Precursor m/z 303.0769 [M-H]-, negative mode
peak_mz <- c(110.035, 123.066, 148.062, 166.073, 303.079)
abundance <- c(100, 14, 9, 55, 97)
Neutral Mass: 304.0839
Candidate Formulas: C13H13ClN6O (+0.8 ppm), C15H13FN2O4 (-5.8 ppm), C17H17ClO3 (-8.0 ppm); 61 CHNOPSFCl formulas within 10 ppm
Formula: C13H13ClN6O
Fragments: 148.062 C6H6N5-; 123.066 C5H7N4-
Rdbe: 10
Smiles: CCNc1n[nH]c(N)c1-c1nc(-c2ccc(Cl)cc2)no1
Instrument: Bruker timsTOF Pro 2
Collision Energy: 20 eV
Ccs: 187.1
